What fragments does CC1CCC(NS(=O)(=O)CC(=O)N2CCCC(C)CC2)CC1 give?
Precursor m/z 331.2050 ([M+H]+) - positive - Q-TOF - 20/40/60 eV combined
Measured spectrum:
```text
83.086|2 C6H11+
84.081|4 C5H10N+
97.102|5 C7H13+
112.113|22 C7H14N+
114.128|7 C7H16N+
126.128|10 C8H16N+
140.107|21 C8H14NO+
154.123|6 C9H16NO+
218.085|100 C9H16NO3S+
235.112|40 C9H19N2O3S+
331.206|14 C16H31N2O3S+
```
Ion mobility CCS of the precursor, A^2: 182.3
